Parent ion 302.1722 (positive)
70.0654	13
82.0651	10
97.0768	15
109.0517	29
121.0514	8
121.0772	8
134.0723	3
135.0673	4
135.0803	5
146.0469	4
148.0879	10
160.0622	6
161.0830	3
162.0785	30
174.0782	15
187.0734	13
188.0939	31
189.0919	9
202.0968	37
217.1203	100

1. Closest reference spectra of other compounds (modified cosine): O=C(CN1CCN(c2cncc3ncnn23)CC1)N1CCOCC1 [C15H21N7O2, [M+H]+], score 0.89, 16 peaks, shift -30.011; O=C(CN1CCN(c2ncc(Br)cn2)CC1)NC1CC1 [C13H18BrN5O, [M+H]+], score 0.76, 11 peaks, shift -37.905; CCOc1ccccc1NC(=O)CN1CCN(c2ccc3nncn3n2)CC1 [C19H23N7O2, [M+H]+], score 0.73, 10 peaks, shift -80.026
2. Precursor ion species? [M+H]+
3. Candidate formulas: C14H19N7O (-0.6 ppm), C13H23N3O5 (+3.8 ppm), C16H25F2NS (-8.8 ppm), C18H23NO3 (-9.5 ppm), C9H25FN5O3P (-9.9 ppm); 20 CHNOPSFCl formulas within 10 ppm
4. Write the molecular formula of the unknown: C14H19N7O
5. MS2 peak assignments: 217.1203 C10H13N6+, 188.0939 C9H10N5+, 174.0782 C8H8N5+, 162.0785 C7H8N5+, 97.0768 C5H9N2+
6. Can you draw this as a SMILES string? O=C(CN1CCN(c2cncc3ncnn23)CC1)NC1CC1
7. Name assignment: N-cyclopropyl-2-(4-{[1,2,4]triazolo[1,5-a]pyrazin-5-yl}piperazin-1-yl)acetamide
8. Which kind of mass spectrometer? Bruker timsTOF Pro 2
9. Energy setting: 40 eV
10. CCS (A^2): 176.1
